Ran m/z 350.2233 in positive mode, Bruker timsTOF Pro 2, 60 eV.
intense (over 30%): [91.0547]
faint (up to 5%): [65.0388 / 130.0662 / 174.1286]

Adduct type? [M+H]+
Give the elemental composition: C22H27N3O
Report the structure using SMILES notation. O=C(C1CCCN(Cc2ccccc2)C1)N1CCCC1c1ccncc1
